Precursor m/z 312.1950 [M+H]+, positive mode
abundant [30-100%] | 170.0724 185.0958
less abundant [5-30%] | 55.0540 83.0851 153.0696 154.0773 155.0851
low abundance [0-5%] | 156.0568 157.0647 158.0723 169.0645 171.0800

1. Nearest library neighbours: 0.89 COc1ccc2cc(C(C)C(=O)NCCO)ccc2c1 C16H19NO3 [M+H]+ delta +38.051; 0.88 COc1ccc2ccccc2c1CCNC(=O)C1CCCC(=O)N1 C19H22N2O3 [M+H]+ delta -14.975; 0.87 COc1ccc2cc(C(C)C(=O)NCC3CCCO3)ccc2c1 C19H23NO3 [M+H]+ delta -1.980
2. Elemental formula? C20H25NO2
3. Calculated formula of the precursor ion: C20H26NO2+
4. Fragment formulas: 185.0958 C13H13O+, 170.0724 C12H10O+, 55.0540 C4H7+
5. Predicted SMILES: COc1ccc2cc(C(C)C(=O)NC3CCCCC3)ccc2c1
6. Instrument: Orbitrap ID-X
7. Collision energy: NCE 60
